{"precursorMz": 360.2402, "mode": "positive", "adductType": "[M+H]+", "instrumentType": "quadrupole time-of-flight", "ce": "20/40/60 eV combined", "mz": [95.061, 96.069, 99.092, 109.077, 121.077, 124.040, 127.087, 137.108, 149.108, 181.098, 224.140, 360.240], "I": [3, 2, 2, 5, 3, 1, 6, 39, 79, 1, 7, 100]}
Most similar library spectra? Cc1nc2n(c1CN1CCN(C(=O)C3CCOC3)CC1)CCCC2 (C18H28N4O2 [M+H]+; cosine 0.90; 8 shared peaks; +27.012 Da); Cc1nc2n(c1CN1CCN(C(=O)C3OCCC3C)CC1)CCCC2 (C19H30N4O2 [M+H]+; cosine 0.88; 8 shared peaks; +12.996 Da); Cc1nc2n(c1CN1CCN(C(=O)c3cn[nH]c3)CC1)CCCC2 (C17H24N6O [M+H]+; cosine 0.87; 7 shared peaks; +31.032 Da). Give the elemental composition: C19H29N5O2. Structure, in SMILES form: Cc1nc2n(c1CN1CCN(C(=O)C3CC(=O)N(C)C3)CC1)CCCC2.
